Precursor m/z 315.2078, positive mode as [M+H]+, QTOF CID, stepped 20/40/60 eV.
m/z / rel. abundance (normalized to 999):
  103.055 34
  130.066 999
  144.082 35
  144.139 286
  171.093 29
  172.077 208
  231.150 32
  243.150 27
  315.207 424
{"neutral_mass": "314.1994", "precursor_ion": "C19H27N2O2+", "fragments": "172.077 C11H10NO+; 144.139 C8H18NO+; 130.066 C9H8N+", "formula": "C19H26N2O2", "rdbe": "8", "groups": "amide; benzene ring; indole", "smiles": "CC(C)N(C(=O)CCc1ccc2[nH]ccc2c1)C1CCOCC1"}
